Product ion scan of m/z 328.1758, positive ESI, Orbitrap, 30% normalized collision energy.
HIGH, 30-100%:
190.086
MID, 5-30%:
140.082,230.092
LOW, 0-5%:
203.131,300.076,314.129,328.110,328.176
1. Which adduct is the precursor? [M+H]+
2. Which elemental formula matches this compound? C17H21N5O2
3. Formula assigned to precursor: C17H22N5O2+
4. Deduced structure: O=C(c1ccc(N2CCOCC2)cc1)N1CC(Cn2ccnn2)C1
